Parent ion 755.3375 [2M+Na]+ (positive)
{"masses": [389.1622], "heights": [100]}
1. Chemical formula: C17H26N4O3S
2. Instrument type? Bruker timsTOF Pro 2
3. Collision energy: stepped 20/40/60 eV
4. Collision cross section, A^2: 265.8
